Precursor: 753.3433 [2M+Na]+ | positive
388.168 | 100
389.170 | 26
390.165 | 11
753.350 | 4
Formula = C18H27N3O3S
Instrument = Bruker timsTOF Pro 2
Collision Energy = stepped 20/40/60 eV
Ccs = 283.9
